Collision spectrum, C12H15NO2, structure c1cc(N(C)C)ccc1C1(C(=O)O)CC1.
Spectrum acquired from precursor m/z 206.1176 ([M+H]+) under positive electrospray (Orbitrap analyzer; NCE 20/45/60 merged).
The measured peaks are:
91.0539, 2% = C7H7+; 117.0570, 6% = C8H7N+; 118.0647, 12% = C8H8N+; 120.0804, 3% = C8H10N+; 130.0648, 12% = C9H8N+; 131.0726, 21% = C9H9N+; 144.0805, 13% = C10H10N+; 145.0883, 9% = C10H11N+; 146.0960, 95% = C10H12N+; 190.0860, 5% = C11H12NO2+; 191.0941, 16% = C11H13NO2+; 206.1177, 100% = C12H16NO2+
